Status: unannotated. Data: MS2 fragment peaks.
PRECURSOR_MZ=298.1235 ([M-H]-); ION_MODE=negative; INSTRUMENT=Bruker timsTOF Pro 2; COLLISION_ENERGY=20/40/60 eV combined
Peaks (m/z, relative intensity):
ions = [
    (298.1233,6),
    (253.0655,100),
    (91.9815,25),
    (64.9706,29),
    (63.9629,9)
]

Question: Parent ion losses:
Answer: C2H7N (dimethylamine or ethylamine) to 253.0655
Question: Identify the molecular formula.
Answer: C13H21N3O3S
Question: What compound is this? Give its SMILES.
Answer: Cc1cc(C)c(NC(=O)CNS(=O)(=O)N(C)C)c(C)c1
Question: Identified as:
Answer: 2-[(dimethylsulfamoyl)amino]-N-(2,4,6-trimethylphenyl)acetamide
